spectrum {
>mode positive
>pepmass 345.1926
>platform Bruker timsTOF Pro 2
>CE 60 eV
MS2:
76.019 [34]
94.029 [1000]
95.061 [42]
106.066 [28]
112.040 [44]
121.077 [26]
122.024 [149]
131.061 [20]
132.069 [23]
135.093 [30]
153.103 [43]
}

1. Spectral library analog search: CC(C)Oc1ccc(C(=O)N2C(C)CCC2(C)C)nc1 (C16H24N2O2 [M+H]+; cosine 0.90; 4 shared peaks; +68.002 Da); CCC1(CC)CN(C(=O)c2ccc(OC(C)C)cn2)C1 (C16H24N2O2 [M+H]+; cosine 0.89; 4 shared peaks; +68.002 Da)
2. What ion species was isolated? [M+H]+
3. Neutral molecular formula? C18H24N4O3
4. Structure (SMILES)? CC(C)Oc1ccc(C(=O)N2CC(CO)C(c3cnn(C)c3)C2)nc1
5. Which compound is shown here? [(3S,4R)-4-(1-methyl-1H-pyrazol-4-yl)-1-[5-(propan-2-yloxy)pyridine-2-carbonyl]pyrrolidin-3-yl]methanol
